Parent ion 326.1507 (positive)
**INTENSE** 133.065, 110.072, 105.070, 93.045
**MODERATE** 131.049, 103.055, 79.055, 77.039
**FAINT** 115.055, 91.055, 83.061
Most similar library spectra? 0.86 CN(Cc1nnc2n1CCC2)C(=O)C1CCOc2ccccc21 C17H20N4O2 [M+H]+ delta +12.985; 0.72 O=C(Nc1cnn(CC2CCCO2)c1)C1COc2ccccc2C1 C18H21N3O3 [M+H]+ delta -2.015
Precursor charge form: [M+H]+
Formulas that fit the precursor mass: C18H19N3O3 (+2.4 ppm), C16H24NO4P (-2.7 ppm), C12H20N7O2P (+5.6 ppm), C13H17F2N7O (-8.7 ppm); 39 CHNOPSFCl formulas within 10 ppm
Elemental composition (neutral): C18H19N3O3
Write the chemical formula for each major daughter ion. 133.065 C9H9O+; 110.072 C5H8N3+; 105.070 C8H9+
Are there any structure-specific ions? 91.055 = benzyl/tropylium; 77.039 = phenyl
Any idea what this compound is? 2-(3,4-dihydro-2H-1-benzopyran-4-yl)-N-(3-acetamidopyridin-2-yl)acetamide
Please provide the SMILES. c1ccc2c(c1)C(CC(=O)Nc1ncccc1NC(C)=O)CCO2
Instrument: Bruker timsTOF Pro 2
CE: 60 eV
CCS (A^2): 169.8
